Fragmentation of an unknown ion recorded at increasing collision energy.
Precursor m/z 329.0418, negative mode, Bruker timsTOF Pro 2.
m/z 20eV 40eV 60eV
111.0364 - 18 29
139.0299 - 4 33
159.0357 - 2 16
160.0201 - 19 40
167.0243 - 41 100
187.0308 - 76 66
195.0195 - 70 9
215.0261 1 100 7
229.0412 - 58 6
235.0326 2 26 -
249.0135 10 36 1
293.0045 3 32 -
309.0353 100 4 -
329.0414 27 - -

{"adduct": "[M-H]-", "formula": "C13H12F2N2O4S", "smiles": "COc1cc(F)c(S(=O)(=O)Nc2ccc(F)cn2)cc1OC"}
